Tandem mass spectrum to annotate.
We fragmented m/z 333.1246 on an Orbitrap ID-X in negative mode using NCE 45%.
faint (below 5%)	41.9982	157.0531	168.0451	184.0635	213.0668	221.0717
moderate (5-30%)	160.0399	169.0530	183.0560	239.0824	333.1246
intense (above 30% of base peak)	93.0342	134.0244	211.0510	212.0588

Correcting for [M-H]-, the parent compound comes out at 333.1246 + 1.0073 = 334.1319 Da.
We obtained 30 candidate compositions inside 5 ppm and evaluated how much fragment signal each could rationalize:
C11H20FN6O3P +0.1 ppm, 97%
C20H18N2O3 +0.4 ppm, 100%
C10H16F2N8O3 +1.6 ppm, 100%
C17H19FN2O4 -3.0 ppm, 99%
C14H19N6O2P +3.5 ppm, 100%
Coverage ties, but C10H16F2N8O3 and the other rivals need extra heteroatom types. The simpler C20H18N2O3 is right (+0.4 ppm; RDBE 13).
Key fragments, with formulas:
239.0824 C14H11N2O2-, loss of C6H6O
212.0588 C12H8N2O2-, loss of C8H9O
211.0510 C12H7N2O2-, loss of C8H10O
134.0244 C7H4NO2-, loss of C13H13NO
93.0342 C6H5O-, loss of C14H12N2O2
Annotation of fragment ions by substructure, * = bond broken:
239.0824 *CCOc1cccc(NC(=O)c2cccnc2)c1
212.0588 *Oc1cccc(NC(=O)c2cccnc2)c1
211.0510 *Oc1cccc(NC(=O)c2cccnc2)c1
134.0244 *Oc1cccc(NC(*)=O)c1
Record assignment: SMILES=c1c(NC(=O)c2cccnc2)cccc1OCCOc1ccccc1; formula=C20H18N2O3
